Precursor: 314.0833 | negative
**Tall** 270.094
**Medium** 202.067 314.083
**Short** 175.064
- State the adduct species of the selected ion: [M-H]-
- Formula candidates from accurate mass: C17H14FNO4 (-0.3 ppm), C12H14F5NO3 (+3.8 ppm), C10H11F2N7O3 (+4.5 ppm), C15H14ClN5O (+6.0 ppm), C9H19ClFN5O2S (-8.3 ppm); 52 CHNOPSFCl formulas within 10 ppm
- Anyone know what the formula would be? C17H14FNO4
- Identify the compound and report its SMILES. O=C(O)C1(C(=O)Nc2ccc(Oc3cccc(F)c3)cc2)CC1
- MS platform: Bruker timsTOF Pro 2
- CE: 20 eV
- Collision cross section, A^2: 192.5
